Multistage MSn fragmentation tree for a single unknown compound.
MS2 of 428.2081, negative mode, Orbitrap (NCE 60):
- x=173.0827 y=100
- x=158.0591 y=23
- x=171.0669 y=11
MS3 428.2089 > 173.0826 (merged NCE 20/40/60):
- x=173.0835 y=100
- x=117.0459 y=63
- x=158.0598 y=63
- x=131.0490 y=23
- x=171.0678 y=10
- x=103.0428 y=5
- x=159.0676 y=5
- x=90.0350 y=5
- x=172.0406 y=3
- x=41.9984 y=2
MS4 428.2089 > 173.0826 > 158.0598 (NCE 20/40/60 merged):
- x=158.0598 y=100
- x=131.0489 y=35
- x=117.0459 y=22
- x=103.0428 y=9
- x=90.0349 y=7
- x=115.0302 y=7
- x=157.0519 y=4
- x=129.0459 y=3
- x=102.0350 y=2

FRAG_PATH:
C25H26N5O2- -(C16H17NO2)-> C9H9N4- -(CH3)-> C8H6N4-
Adduct: [M-H]-. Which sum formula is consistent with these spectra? C25H27N5O2. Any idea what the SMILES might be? Cn1cnnc1-c1cccc(NC(=O)C2CC3CCCCC3N2C(=O)c2ccccc2)c1.
